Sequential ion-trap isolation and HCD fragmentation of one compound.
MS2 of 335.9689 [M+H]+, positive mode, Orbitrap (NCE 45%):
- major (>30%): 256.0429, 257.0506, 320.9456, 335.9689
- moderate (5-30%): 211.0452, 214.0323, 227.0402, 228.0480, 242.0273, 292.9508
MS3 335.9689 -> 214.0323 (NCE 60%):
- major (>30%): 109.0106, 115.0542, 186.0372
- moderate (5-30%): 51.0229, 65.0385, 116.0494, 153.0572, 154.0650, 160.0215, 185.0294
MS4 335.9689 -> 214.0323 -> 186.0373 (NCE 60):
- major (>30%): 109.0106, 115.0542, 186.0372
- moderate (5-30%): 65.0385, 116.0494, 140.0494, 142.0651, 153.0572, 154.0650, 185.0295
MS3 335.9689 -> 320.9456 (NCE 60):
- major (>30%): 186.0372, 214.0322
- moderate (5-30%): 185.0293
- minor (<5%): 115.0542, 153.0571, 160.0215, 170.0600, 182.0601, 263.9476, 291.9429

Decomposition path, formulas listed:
C14H11BrNO2S+ -(C2H3BrO)-> C12H8NOS+ -(CO)-> C11H8NS+
C14H11BrNO2S+ -(CH3)-> C13H8BrNO2S+
Formula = C14H10BrNO2S
Smiles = COc1cc(-c2nc3ccccc3s2)cc(Br)c1O
Name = 4-(1,3-benzothiazol-2-yl)-2-bromo-6-methoxyphenol
